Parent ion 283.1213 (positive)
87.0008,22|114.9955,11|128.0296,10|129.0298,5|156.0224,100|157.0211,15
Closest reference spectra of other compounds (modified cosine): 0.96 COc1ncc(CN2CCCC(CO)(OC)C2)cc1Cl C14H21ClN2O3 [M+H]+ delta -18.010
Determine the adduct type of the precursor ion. [M+H-CH3OH]+
Candidate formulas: C15H23ClN2O3 (+1.6 ppm), C14H23N2O4P (+2.2 ppm), C11H21F3N4OS (+4.5 ppm); 40 CHNOPSFCl formulas within 10 ppm
Which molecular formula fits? C15H23ClN2O3
Annotated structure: COc1ncc(CN2CC(C)(CO)C(C)(CO)C2)cc1Cl
Instrument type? Bruker timsTOF Pro 2
CE: 40 eV
CCS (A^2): 167.1
